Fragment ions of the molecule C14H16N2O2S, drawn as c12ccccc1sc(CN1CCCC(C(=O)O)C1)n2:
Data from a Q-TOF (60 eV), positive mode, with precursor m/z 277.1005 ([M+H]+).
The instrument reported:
mz & Height \\
71.0492 & 0.14 \\
74.0609 & 0.09 \\
81.0341 & 0.13 \\
84.0811 & 0.23 \\
96.0807 & 0.14 \\
99.0445 & 1.00 \\
114.0915 & 0.13 \\
142.0867 & 0.83 \\
Collision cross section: 160.1
